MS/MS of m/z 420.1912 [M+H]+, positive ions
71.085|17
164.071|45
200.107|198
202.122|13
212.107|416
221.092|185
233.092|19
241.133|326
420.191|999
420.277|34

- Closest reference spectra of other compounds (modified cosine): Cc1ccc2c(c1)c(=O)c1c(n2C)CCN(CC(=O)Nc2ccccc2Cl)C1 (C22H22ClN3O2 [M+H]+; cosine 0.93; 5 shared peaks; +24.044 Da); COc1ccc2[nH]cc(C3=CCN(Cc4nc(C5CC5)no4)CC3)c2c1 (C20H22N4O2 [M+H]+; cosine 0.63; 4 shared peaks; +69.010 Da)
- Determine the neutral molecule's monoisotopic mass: 419.1845
- Give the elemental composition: C24H25N3O4
- SMILES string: Cc1cc(C)c2[nH]c3c(c(=O)c2c1)CN(CC(=O)Nc1ccc2c(c1)OCCO2)CC3
- MS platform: Orbitrap ID-X
- Collision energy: NCE 20%
